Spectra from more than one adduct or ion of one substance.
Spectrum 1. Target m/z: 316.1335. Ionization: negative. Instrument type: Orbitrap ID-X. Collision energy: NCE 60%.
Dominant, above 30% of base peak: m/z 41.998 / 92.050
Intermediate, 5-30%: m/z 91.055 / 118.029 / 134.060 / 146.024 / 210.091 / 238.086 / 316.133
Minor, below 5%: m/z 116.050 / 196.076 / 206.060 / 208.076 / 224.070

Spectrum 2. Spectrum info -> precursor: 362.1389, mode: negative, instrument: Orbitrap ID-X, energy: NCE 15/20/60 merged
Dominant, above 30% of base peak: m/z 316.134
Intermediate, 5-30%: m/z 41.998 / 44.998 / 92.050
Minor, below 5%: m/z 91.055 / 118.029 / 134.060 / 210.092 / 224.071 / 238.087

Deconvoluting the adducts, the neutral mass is 317.1408 from 316.1335 as [M-H]-; 317.1407 from 362.1389 as [M+HCOO]-.
formula: C21H19NO2
fragments: from the [M+HCOO]- precursor, 316.134 C21H18NO2-, 118.029 C7H4NO-, 92.050 C6H6N-, 41.998 CNO-
smiles: Cc1ccc(C(=O)Nc2cccc(C(O)c3ccccc3)c2)cc1
name: N-{3-[hydroxy(phenyl)methyl]phenyl}-4-methylbenzamide
